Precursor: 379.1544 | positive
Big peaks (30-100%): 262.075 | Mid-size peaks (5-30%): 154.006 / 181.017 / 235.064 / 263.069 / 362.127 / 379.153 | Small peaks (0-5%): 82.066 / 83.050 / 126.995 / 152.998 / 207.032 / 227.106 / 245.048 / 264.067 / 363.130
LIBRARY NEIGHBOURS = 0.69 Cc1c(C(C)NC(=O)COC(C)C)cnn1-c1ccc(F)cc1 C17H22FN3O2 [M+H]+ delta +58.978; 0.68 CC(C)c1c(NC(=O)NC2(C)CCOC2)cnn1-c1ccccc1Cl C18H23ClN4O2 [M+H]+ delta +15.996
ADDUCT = [M+H]+
NEUTRAL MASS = 378.1459
CANDIDATE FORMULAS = C12H25ClF2N4O5 (-2.7 ppm), C18H23ClN4O3 (+3.3 ppm), C16H25ClF2N4S (+3.9 ppm), C15H24ClF5N2O (-6.9 ppm); 118 CHNOPSFCl formulas within 10 ppm
FORMULA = C18H23ClN4O3
PRECURSOR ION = C18H24ClN4O3+
NEUTRAL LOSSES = H3N (ammonia) to 362.127
SMILES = CC(C)(CC(N)=O)NC(=O)C1CCN(c2noc3ccc(Cl)cc23)CC1
INSTRUMENT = Bruker timsTOF Pro 2
COLLISION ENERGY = stepped 20/40/60 eV
CCS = 185.7
